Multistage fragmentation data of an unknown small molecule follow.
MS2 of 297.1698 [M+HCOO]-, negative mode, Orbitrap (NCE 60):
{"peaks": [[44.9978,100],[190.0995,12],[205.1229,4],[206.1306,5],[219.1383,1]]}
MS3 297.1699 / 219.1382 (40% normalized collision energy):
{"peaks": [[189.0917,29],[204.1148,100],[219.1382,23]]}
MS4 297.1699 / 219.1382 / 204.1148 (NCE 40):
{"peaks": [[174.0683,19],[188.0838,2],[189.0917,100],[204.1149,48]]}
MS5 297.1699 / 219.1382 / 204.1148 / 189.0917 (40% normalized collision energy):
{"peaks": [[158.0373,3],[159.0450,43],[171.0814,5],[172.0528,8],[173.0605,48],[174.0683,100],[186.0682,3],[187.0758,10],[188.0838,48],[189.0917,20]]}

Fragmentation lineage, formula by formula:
C16H25O5-, minus C2H6O3 gives C14H19O2-, minus CH3 gives C13H16O2-, minus CH3 gives C12H13O2-
1. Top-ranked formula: C15H24O3
2. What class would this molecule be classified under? Carbonyl compounds
3. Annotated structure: CC1=CC(=O)C2C(C)(C)CCCC2(C)C1(O)CO
4. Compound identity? 9alpha,11-Dihydroxydrim-7-en-6-one
5. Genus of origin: Aspergillus
